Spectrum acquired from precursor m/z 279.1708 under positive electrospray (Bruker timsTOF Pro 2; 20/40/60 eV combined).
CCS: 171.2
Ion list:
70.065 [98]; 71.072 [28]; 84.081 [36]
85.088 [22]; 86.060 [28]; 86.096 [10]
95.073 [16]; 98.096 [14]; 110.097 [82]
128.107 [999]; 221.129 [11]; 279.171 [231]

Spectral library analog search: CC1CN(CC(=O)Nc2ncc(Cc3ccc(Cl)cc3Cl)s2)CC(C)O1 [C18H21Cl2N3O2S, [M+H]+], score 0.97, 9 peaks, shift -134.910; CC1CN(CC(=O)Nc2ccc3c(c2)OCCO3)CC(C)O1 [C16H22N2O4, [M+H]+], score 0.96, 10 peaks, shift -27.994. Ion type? [M+H]+. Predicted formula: C15H22N2O3. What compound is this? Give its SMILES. COc1cccc(NC(=O)CN2CC(C)OC(C)C2)c1. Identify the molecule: 2-(2,6-dimethylmorpholin-4-yl)-N-(3-methoxyphenyl)acetamide.
